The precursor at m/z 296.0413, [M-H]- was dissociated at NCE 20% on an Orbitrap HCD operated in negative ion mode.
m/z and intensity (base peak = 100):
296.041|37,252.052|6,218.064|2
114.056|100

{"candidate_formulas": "C14H8FN5S (+0.4 ppm), C9H11F3N3O3P (-1.5 ppm), C13H15NO3S2 (-2.6 ppm), C11H15ClF2NO2P (-3.8 ppm), C12H15Cl2F2NO (-4.4 ppm); 23 CHNOPSFCl formulas within 5 ppm", "formula": "C13H15NO3S2", "fragments": "252.052 C12H14NOS2-; 114.056 C5H8NO2-", "smiles": "O=C(O)C1CCCN1C(=O)C1SCCc2sccc21"}
